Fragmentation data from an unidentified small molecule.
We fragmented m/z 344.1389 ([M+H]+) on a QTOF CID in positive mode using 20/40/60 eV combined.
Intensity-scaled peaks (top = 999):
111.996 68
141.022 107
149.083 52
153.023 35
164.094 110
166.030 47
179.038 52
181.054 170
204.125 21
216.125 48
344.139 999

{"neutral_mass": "343.1312", "formula": "C16H18ClN7", "groups": "aniline nitrogen, pyridine, pyrrolidine, aryl chloride", "smiles": "C1CN(c2ncccc2Cl)CC1Nc1ccc2nnc(CC)n2n1"}
